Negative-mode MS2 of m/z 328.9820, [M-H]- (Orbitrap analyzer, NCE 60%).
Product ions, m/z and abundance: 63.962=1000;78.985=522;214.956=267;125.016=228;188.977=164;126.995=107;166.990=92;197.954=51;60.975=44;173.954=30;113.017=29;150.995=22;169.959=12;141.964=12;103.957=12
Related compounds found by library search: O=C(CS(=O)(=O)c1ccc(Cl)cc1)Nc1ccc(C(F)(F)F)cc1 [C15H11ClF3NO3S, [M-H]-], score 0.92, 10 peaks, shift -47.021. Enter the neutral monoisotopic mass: 329.9900. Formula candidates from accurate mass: C8HF3N8O2S (-0.8 ppm), C12H11ClN2O3S2 (-2.1 ppm), C7H14ClF2O6PS (-3.8 ppm), C9H11FO8S2 (+4.1 ppm), C9H12ClO9P (-4.5 ppm); 59 CHNOPSFCl formulas within 5 ppm. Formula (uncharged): C12H11ClN2O3S2. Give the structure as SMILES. Cc1csc(NC(=O)CS(=O)(=O)c2ccc(Cl)cc2)n1.
